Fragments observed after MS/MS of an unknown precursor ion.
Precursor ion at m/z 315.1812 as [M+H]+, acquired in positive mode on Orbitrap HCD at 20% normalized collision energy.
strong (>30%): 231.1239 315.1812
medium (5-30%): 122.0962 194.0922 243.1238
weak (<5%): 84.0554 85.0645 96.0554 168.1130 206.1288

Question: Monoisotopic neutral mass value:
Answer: 314.1743
Question: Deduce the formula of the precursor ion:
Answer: C17H23N4O2+
Question: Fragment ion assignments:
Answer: 243.1238 C13H15N4O+, 231.1239 C12H15N4O+, 194.0922 C9H12N3O2+
Question: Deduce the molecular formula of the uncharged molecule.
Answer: C17H22N4O2
Question: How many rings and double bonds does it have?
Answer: 9
Question: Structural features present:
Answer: urea; benzene ring; pyrazole
Question: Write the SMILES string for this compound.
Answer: C(=O)(Nc1ccc(C)c(C)c1)Nc1cnn(C2CCOCC2)c1
